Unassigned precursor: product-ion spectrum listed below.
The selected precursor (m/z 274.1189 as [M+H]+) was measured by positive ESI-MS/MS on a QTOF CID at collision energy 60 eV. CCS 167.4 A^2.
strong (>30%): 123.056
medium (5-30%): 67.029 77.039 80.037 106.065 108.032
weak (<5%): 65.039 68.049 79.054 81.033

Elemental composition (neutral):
C14H15N3O3
Which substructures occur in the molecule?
carboxylic acid; amide; benzene ring; pyrazole
Please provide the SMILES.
CCc1cc(C(=O)Nc2ccc(C)c(C(=O)O)c2)n[nH]1
Chemical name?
5-(5-ethyl-1H-pyrazole-3-amido)-2-methylbenzoic acid
